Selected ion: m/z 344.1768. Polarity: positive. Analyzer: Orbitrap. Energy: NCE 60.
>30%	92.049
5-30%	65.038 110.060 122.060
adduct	[M+H]+
formula	C19H22FN3O2
groups	amide; methoxy; aniline nitrogen; benzene ring; pyridine; piperazine; aryl fluoride
smiles	COc1cc(C)cnc1C(=O)N1CCN(c2cccc(F)c2)CC1C
